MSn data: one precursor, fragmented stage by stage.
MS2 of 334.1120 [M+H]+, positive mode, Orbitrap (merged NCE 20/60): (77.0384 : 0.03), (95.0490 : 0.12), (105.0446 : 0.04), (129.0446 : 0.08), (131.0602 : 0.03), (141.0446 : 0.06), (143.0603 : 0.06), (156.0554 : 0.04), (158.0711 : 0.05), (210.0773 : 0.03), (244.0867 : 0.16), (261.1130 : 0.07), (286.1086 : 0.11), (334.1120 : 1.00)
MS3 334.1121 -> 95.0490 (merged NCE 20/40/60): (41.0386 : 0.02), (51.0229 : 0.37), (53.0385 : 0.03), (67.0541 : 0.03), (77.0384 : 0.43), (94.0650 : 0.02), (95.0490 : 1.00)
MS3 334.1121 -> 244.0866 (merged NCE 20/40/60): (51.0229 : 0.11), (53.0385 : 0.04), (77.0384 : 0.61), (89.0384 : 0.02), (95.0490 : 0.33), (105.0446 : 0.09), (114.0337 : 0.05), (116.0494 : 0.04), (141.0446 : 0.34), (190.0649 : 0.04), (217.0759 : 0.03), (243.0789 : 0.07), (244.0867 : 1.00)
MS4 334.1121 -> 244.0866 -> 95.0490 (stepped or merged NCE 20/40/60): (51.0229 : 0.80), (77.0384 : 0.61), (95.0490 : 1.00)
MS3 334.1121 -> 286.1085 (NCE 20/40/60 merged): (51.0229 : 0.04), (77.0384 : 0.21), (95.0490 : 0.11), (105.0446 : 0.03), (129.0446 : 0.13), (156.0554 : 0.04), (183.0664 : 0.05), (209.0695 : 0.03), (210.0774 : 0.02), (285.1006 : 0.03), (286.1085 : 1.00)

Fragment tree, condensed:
C18H16N5S+ -(CH4S)-> C17H12N5+
{"formula": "C18H15N5S", "smiles": "CSc1nc(Nc2ccccc2)c2cnn(-c3ccccc3)c2n1"}
